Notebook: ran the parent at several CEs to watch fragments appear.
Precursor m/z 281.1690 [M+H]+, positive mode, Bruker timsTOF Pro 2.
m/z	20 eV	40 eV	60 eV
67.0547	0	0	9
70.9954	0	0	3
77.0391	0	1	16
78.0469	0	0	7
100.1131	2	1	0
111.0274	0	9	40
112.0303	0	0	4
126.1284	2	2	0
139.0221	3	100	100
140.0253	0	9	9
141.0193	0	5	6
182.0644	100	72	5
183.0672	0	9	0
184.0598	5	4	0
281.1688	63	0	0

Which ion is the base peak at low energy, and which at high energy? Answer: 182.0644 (C9H12NOS+) and 139.0221 (C7H7OS+), respectively.
Q: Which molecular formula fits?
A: C15H24N2OS
Q: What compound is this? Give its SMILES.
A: Cc1cc(C(=O)NCCN2CCCCCC2)c(C)s1
